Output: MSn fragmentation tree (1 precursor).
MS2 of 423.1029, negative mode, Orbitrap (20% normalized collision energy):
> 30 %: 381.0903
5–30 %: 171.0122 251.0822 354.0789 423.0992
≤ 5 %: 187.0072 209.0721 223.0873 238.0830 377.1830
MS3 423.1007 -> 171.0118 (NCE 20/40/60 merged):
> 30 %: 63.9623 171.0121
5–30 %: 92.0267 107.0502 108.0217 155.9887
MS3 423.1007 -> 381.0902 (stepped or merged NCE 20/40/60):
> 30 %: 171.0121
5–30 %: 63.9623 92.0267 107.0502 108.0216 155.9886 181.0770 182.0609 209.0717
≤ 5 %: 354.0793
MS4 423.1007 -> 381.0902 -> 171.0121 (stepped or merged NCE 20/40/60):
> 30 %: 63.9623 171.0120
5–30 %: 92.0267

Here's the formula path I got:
C22H19N2O5S- -(C15H12N2O2)-> C7H7O3S-
C22H19N2O5S- -(C2H2O)-> C20H17N2O4S- -(C13H10N2O)-> C7H7O3S-
adduct: [M-H]-
formula: C22H20N2O5S
smiles: COc1ccc(S(=O)(=O)N(C(C)=O)c2ccccc2C=Cc2cc[n+]([O-])cc2)cc1
